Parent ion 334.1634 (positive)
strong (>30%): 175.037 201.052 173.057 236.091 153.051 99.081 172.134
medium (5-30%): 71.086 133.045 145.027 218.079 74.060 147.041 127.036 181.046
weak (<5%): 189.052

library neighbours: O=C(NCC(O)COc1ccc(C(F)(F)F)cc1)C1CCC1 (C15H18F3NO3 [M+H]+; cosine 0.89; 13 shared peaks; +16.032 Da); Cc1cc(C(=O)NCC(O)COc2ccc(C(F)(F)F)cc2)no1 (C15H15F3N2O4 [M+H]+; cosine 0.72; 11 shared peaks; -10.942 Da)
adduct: [M+H]+
formula: C16H22F3NO3
fragments: 236.091 C10H13F3NO2+, 201.052 C10H8F3O+, 175.037 C8H6F3O+, 173.057 C9H8F3+, 172.134 C9H18NO2+, 153.051 C9H7F2+, 99.081 C6H11O+, 71.086 C5H11+
smiles: CC(C)(C)CC(=O)NCC(O)COc1ccc(C(F)(F)F)cc1
instrument: Bruker timsTOF Pro 2
collision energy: 40 eV
ccs: 182.8
